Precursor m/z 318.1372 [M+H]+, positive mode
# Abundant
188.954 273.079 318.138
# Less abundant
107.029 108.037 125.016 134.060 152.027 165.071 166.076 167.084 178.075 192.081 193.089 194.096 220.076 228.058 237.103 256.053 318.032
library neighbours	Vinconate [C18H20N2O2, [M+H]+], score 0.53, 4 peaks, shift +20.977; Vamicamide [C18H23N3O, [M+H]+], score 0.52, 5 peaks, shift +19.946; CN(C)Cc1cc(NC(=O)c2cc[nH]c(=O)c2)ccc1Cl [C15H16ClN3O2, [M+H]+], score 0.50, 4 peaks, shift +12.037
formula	C17H20ClN3O
fragments	273.079 C15H14ClN2O+, 256.053 C15H11ClNO+, 228.058 C14H11ClN+, 194.096 C14H12N+, 193.089 C14H11N+, 192.081 C14H10N+, 134.060 C8H8NO+, 125.016 C7H6Cl+
diagnostic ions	125.016 = chlorobenzyl
smiles	CN(C)Cc1cc(NCc2cccc(C(N)=O)c2)ccc1Cl
instrument	Bruker timsTOF Pro 2
collision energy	stepped 20/40/60 eV
ccs	168.1
